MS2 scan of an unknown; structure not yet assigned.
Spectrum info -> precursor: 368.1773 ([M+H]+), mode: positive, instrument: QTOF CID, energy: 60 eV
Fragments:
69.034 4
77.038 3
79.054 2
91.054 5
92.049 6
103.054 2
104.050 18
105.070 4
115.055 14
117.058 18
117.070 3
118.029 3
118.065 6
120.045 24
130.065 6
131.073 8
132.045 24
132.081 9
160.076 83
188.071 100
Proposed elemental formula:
C21H22FN3O2
Give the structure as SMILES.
O=C(c1ccc(N2CCCC2=O)cc1)N1CCN(c2ccccc2F)CC1
